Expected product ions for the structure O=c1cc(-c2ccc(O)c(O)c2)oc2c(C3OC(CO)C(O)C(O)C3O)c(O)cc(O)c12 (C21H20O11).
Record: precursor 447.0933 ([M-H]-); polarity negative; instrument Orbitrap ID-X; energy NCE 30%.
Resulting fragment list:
**intense, over 30%** 357.0607 327.0500
**faint, up to 5%** 447.0923 369.0603 297.0392 285.0390
